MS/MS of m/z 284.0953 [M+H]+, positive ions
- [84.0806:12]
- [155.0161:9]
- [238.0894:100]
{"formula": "C13H17NO4S", "diagnostic_ions": "84.0806 = tetrahydropyridinium (piperidine type)", "smiles": "Cc1ccc(S(=O)(=O)N2CCCCC2C(=O)O)cc1", "name": "1-(Toluene-4-sulfonyl)-piperidine-2-carboxylic acid", "instrument": "Orbitrap ID-X", "collision_energy": "NCE 20%"}
